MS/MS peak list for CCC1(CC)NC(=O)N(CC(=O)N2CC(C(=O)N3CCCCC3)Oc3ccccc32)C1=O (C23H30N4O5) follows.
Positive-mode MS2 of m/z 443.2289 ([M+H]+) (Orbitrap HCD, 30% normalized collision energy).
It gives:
247.144 100 C14H19N2O2+
169.097 19 C8H13N2O2+
141.102 13 C7H13N2O+
187.108 12
140.107 4 C8H14NO+
197.092 3 C9H13N2O3+
